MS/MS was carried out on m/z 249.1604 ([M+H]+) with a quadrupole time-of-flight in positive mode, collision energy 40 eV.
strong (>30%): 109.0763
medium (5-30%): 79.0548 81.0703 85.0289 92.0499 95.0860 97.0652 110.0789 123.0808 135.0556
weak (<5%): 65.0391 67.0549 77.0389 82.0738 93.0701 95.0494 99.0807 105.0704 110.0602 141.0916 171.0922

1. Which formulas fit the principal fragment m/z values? 123.0808 C8H11O+; 109.0763 C6H9N2+; 97.0652 C6H9O+; 95.0860 C7H11+; 92.0499 C6H6N+; 85.0289 C4H5O2+; 81.0703 C6H9+; 79.0548 C6H7+
2. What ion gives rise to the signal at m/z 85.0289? C4H5O2+
3. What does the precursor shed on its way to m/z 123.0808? C6H10N2O
4. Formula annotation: C14H20N2O2
5. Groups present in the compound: amide, pyridine
6. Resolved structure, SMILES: Cc1ccnc(NC(=O)CCC2CCCCO2)c1
